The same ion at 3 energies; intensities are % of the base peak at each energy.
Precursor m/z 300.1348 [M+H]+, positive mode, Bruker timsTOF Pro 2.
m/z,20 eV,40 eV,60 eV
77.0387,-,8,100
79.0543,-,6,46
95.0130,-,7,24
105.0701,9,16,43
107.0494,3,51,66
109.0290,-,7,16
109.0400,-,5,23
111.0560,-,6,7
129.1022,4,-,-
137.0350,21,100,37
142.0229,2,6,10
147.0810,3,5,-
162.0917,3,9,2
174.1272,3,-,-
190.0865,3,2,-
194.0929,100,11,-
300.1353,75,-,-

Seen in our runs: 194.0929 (C9H12N3O2+) tops the low-energy scan, 77.0387 (C6H5+) tops the high-energy scan.
Fragments: 194.0929 C9H12N3O2+; 137.0350 C6H5N2O2+; 109.0400 C5H5N2O+; 107.0494 C7H7O+; 105.0701 C8H9+; 95.0130 C5H3O2+; 79.0543 C6H7+; 77.0387 C6H5+
Formula: C16H17N3O3
Smiles: CC1CN(C(=O)c2ccc(=O)n(C)n2)Cc2ccccc2O1
Name: 2-methyl-6-(2-methyl-2,3,4,5-tetrahydro-1,4-benzoxazepine-4-carbonyl)-2,3-dihydropyridazin-3-one
